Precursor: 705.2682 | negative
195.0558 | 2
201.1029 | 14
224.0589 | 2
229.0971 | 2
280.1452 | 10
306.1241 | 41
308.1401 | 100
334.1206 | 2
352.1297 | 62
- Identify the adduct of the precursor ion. [2M-H]-
- Chemical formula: C19H19N3O4
- Major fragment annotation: 352.1297 C19H18N3O4-, 308.1401 C18H18N3O2-, 306.1241 C18H16N3O2-, 280.1452 C17H18N3O-, 201.1029 C12H13N2O-
- List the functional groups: carboxylic acid, amide, benzene ring, pyridine, piperidine
- Structure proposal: C1(C(=O)O)CCCCN1C(=O)c1cccc(NC(=O)c2cccnc2)c1
- Instrument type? Bruker timsTOF Pro 2
- Energy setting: 60 eV
- CCS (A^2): 248.9
